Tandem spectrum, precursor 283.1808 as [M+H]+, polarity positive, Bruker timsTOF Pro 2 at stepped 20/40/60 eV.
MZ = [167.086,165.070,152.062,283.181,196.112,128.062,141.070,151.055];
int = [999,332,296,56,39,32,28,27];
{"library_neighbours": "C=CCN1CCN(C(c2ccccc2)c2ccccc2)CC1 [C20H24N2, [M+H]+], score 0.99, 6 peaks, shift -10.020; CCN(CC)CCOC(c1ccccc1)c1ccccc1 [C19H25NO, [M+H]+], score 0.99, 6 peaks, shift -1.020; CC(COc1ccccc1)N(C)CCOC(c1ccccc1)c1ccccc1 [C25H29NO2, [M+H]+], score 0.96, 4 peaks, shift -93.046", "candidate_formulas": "C18H22N2O (+1.1 ppm), C13H28FO3P (-8.8 ppm), C12H27ClN2O3 (+8.9 ppm); 15 CHNOPSFCl formulas within 10 ppm", "formula": "C18H22N2O", "rdbe": "9", "smiles": "CC(C)NC(=O)CNCc1cccc(-c2ccccc2)c1"}
